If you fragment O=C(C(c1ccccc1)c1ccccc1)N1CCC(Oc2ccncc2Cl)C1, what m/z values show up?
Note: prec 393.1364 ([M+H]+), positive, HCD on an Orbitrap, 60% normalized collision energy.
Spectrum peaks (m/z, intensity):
70.0648	100	C4H8N+
91.0539	6	C7H7+
118.0647	13	C8H8N+
130.0050	32	C5H5ClNO+
158.0961	25	C11H12N+
165.0697	5	C13H9+
167.0853	34	C13H11+
287.0948	9	C16H16ClN2O+
